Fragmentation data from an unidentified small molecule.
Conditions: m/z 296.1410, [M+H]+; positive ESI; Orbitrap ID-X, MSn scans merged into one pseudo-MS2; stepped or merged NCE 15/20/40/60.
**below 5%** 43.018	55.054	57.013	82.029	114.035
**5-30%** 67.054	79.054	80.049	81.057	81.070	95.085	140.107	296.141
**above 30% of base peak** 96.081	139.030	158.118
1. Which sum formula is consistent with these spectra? C14H18FN3O3
2. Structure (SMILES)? c1c(F)cncc1NC(=O)N1CCCC(CCC(=O)O)C1
